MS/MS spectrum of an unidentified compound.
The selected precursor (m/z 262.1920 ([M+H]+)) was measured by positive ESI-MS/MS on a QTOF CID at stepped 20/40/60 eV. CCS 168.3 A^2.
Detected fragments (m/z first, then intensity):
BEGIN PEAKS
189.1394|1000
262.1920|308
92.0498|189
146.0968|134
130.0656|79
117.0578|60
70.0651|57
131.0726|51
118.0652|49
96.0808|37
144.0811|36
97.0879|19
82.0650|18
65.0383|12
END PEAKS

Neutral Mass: 261.1841
Precursor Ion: C15H24N3O+
Formula: C15H23N3O
Groups: amide; tertiary amine; pyridine; piperidine
Smiles: CN(C)C(=O)CN1CCC(Cc2cccnc2)CC1
